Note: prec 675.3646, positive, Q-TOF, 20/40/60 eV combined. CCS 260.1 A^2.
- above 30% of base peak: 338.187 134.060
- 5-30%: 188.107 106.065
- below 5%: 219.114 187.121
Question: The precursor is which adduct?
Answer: [2M+H]+
Question: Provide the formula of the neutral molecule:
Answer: C20H23N3O2
Question: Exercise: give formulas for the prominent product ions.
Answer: 338.187 C20H24N3O2+; 219.114 C12H15N2O2+; 188.107 C12H14NO+; 134.060 C8H8NO+; 106.065 C7H8N+
Question: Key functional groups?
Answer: amide, benzene ring, pyridine
Question: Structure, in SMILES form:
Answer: Cc1ccc(C(=O)NCCCC(=O)N2CCc3ccccc32)c(C)n1
Question: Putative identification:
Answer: N-[4-(2,3-dihydro-1H-indol-1-yl)-4-oxobutyl]-2,6-dimethylpyridine-3-carboxamide
